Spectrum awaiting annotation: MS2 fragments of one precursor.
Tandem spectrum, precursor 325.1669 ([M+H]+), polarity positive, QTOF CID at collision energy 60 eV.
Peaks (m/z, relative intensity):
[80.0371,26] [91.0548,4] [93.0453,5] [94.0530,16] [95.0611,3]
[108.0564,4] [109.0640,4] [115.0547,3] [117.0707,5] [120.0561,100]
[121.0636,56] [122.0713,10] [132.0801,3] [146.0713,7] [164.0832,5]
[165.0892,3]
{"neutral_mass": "324.1586", "precursor_ion": "C18H21N4O2+", "fragments": "120.0561 C6H6N3+, 94.0530 C5H6N2+, 80.0371 C4H4N2+", "diagnostic_ions": "91.0548 = benzyl/tropylium", "formula": "C18H20N4O2", "rdbe": "11", "groups": "amide; alcohol; aniline nitrogen; benzene ring; pyrrolidine; pyrimidine", "name": "5-[(1S)-1-methyl-2,3-dihydro-1H-isoindole-2-carbonyl]-1-(pyrimidin-4-yl)pyrrolidin-3-ol", "smiles": "CC1c2ccccc2CN1C(=O)C1CC(O)CN1c1ccncn1"}
